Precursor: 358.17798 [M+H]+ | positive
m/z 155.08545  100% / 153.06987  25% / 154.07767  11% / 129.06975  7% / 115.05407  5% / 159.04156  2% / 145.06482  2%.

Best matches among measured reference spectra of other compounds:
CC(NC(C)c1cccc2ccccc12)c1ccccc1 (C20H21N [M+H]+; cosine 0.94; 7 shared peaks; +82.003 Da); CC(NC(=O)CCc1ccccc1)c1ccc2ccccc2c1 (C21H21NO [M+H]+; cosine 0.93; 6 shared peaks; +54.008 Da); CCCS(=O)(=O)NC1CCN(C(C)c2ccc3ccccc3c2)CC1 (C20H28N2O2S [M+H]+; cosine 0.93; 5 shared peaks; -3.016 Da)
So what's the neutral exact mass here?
357.1704
Predicted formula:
C22H22F3N
Any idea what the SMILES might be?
CC(NCCCc1cccc(C(F)(F)F)c1)c1cccc2ccccc12
Substance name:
Cinacalcet
Instrument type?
Orbitrap ID-X
Which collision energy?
NCE 60%
